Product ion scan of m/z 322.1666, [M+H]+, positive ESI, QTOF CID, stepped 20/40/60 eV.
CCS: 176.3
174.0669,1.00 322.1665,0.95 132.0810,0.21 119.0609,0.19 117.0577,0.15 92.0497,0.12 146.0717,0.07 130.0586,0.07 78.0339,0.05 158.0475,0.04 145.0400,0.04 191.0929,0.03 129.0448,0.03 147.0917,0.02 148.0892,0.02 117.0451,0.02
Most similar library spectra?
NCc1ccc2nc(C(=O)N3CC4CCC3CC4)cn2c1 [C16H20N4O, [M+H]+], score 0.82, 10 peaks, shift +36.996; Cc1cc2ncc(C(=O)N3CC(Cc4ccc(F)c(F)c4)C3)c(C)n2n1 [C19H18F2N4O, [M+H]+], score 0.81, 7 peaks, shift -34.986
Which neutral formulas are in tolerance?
C12H24ClF4N3 (-0.5 ppm), C15H28FNOS2 (-1.0 ppm), C18H19N5O (+1.1 ppm), C15H29ClNO2P (-9.7 ppm); 27 CHNOPSFCl formulas within 10 ppm
Composition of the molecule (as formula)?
C18H19N5O
Write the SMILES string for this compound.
NCc1ccc2nc(C(=O)N3CCCC3c3ccccn3)cn2c1
